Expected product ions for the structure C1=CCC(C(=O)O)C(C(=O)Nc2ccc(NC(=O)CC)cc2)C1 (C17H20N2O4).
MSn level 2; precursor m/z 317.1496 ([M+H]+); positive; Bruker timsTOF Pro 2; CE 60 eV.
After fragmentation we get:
107.0608 100 C6H7N2+
80.0492 15 C5H6N+
79.0546 12 C6H7+
109.0757 9 C6H9N2+
77.0387 8 C6H5+
92.0500 8 C6H6N+
81.0695 3 C6H9+
161.0691 3 C9H9N2O+
